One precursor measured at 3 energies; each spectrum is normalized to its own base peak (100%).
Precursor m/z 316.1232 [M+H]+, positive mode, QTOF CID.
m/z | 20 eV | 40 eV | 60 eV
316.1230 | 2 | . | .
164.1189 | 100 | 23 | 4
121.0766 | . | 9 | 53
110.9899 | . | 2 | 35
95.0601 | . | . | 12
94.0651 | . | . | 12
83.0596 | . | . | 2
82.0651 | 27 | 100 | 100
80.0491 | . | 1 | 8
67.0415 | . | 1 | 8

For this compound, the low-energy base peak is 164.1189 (C9H14N3+) and the high-energy base peak is 82.0651 (C5H8N+).
1. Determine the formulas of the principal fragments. 164.1189 C9H14N3+; 121.0766 C7H9N2+; 95.0601 C5H7N2+; 94.0651 C6H8N+; 82.0651 C5H8N+
2. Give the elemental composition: C15H17N5OS
3. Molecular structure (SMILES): Cc1cnn(C2CN(C(C)c3nnc(-c4cccs4)o3)C2)c1
